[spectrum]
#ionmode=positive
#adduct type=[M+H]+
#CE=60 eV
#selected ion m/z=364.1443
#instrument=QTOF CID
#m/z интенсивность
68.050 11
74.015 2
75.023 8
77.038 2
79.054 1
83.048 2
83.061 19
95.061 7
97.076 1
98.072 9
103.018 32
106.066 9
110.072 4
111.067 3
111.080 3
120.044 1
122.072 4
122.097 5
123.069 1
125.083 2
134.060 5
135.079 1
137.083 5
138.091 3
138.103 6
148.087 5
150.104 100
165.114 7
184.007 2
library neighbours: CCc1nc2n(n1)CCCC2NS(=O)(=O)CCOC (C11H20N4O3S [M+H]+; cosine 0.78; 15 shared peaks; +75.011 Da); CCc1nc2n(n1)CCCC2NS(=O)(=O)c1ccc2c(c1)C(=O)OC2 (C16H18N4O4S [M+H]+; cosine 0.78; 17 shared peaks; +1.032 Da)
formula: C16H21N5O3S
smiles: CCc1nc2n(n1)CCCC2NS(=O)(=O)c1ccc(C(=O)NC)cc1
name: 4-({2-ethyl-5H,6H,7H,8H-[1,2,4]triazolo[1,5-a]pyridin-8-yl}sulfamoyl)-N-methylbenzamide
